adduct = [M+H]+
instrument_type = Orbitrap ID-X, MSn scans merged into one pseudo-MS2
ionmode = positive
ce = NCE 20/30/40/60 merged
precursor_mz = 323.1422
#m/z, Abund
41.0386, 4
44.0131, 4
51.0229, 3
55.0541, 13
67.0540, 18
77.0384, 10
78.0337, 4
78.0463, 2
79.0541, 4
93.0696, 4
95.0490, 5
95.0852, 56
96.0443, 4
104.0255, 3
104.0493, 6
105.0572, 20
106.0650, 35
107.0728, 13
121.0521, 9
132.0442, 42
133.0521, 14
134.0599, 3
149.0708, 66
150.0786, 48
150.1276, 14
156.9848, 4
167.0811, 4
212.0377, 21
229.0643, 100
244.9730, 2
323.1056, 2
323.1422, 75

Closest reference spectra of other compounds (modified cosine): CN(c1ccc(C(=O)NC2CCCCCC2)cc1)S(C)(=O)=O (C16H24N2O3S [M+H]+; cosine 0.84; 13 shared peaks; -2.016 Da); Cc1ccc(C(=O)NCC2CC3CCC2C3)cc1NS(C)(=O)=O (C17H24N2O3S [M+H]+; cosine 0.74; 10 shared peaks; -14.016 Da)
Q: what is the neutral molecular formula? C16H22N2O3S
Structure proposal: CN(c1ccc(C(=O)NC2CC3CCC2C3)cc1)S(C)(=O)=O
